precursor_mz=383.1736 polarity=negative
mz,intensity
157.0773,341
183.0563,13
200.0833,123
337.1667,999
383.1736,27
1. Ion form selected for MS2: [M+HCOO]-
2. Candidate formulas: C12H22N10S (+1.3 ppm), C19H22N4O2 (+3.3 ppm), C11H26N6O4S (+5.2 ppm), C16H32ClO3P (-7.0 ppm); 36 CHNOPSFCl formulas within 10 ppm
3. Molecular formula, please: C19H22N4O2
4. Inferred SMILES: o1nc(C)c(C(CC)NC(=O)NCc2ccc3ncccc3c2)c1C
5. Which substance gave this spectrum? 3-[1-(3,5-dimethyl-1,2-oxazol-4-yl)propyl]-1-[(quinolin-6-yl)methyl]urea
6. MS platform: Bruker timsTOF Pro 2
7. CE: 20 eV
8. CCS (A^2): 195.3
